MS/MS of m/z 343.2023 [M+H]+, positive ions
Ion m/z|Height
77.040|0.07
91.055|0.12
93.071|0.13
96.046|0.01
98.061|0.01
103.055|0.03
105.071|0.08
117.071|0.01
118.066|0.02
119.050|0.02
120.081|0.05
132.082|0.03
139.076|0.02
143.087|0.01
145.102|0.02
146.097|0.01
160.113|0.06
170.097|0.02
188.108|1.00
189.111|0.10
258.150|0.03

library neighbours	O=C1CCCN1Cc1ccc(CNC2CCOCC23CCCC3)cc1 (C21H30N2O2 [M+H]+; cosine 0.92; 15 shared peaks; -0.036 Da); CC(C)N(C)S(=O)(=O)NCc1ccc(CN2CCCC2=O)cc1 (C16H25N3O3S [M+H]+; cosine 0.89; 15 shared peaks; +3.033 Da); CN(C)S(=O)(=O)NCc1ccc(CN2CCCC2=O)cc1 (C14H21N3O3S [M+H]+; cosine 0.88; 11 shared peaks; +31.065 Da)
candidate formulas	C13H26N8OS (0.0 ppm), C14H32Cl2N4O (-0.9 ppm), C20H26N2O3 (+2.0 ppm); 40 CHNOPSFCl formulas within 10 ppm
formula	C20H26N2O3
fragments	188.108 C12H14NO+, 160.113 C11H14N+, 120.081 C8H10N+, 105.071 C8H9+, 103.055 C8H7+, 93.071 C7H9+, 91.055 C7H7+, 77.040 C6H5+
rdbe	9
groups	amide; lactam; benzene ring
smiles	O=C(NCc1ccc(CN2CCCC2=O)cc1)C1CC12CCOCC2
instrument	Bruker timsTOF Pro 2
collision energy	40 eV
ccs	174.3
